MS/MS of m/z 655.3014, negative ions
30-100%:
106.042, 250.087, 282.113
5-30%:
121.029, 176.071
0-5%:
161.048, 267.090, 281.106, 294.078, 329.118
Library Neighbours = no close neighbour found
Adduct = [M+HCOO]-
Formula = C37H42N2O6
Class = Isoquinolines and derivatives / Benzylisoquinolines
Name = Liensinine
Smiles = COc1cc2c(cc1OC)C(Cc1ccc(O)c(Oc3cc4c(cc3OC)CCN(C)C4Cc3ccc(O)cc3)c1)N(C)CC2
Instrument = Orbitrap ID-X
Collision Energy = NCE 60
